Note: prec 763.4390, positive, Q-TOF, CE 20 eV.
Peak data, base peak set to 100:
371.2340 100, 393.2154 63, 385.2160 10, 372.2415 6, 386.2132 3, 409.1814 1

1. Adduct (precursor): [2M+Na]+
2. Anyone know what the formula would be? C22H30N2O3
